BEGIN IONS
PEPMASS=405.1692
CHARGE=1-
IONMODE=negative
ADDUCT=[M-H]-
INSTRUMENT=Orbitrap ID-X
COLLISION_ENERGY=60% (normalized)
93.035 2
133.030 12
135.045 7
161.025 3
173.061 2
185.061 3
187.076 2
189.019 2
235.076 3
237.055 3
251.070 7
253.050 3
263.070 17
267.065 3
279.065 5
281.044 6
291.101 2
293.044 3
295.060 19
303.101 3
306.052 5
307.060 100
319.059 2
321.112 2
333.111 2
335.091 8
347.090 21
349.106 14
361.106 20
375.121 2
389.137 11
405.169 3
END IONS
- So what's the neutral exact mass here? 406.1780
- Best-matching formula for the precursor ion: C25H25O5-
- Peak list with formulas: 389.137 C24H21O5-, 349.106 C21H17O5-, 335.091 C20H15O5-, 295.060 C17H11O5-, 281.044 C16H9O5-, 279.065 C17H11O4-, 263.070 C17H11O3-, 251.070 C16H11O3-
- Label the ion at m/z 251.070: C16H11O3-
- Observed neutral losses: C4H8 (butene) to 349.106
- Identify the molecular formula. C25H26O5
- What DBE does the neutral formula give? 13
- Which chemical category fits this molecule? Phenylpropanoids and polyketides > Isoflavonoids > Isoflavans
- NPClassifier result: Shikimates and Phenylpropanoids > Isoflavonoids
- Notes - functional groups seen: phenol, benzene ring, prenyl
- Structure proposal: CC(C)=CCc1c(O)c(CC=C(C)C)c2occ(-c3ccc(O)cc3)c(=O)c2c1O
- Compound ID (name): 6,8-diprenylgenistein
- Known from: Millettia pachycarpa, Glycyrrhiza uralensis, among others
